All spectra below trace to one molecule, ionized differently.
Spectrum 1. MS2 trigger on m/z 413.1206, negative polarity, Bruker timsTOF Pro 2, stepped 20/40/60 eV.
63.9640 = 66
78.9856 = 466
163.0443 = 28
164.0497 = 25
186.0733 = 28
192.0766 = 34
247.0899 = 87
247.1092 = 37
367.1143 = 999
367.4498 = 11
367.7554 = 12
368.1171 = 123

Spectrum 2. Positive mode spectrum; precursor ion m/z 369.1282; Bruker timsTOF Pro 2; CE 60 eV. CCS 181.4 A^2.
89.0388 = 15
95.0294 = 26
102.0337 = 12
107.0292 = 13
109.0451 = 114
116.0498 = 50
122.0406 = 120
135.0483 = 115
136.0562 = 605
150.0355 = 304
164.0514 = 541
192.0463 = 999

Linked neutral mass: 368.1224 from 413.1206 as [M+HCOO]-, 368.1209 from 369.1282 as [M+H]+
Which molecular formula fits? C17H21FN2O4S. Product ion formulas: from the [M+H]+ precursor, 192.0463 C10H7FNO2+, 164.0514 C9H7FNO+, 150.0355 C8H5FNO+, 136.0562 C8H7FN+, 122.0406 C7H5FN+. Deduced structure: CC(CS(C)(=O)=O)N(C(=O)c1cc2c(cc1F)NC(=O)CC2)C1CC1.
